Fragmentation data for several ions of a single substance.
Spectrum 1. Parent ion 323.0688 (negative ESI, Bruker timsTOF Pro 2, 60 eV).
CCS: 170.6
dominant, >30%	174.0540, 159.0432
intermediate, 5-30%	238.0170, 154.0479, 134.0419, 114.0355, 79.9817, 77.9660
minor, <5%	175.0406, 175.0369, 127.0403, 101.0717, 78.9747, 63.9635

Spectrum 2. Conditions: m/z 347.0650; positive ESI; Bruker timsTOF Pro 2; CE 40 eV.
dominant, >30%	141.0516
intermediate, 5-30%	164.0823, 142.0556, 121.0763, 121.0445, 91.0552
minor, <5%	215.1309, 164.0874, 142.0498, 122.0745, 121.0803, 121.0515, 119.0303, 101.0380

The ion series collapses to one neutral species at 324.0761 from 323.0688 as [M-H]-, 324.0758 from 347.0650 as [M+Na]+.
Formula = C12H15F3N2O3S
Fragments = from the [M+Na]+ precursor, 141.0516 C8H7F2+, 121.0445 C8H6F+
Smiles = CC(=O)NCCNS(=O)(=O)c1ccc(C)c(C(F)(F)F)c1
